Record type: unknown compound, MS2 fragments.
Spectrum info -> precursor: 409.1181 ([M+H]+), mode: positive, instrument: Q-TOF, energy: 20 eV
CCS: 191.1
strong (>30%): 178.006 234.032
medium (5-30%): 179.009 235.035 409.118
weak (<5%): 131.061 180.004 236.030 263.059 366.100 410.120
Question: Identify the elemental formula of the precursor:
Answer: C20H18ClN6O2+
Question: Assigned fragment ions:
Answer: 263.059 C13H12ClN2O2+; 234.032 C12H9ClNO2+; 178.006 C9H5ClNO+
Question: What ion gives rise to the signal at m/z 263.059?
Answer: C13H12ClN2O2+
Question: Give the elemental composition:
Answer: C20H17ClN6O2
Question: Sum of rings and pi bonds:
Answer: 15
Question: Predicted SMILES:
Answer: CCc1onc(-c2ccccc2Cl)c1C(=O)NCc1nnnn1-c1ccccc1
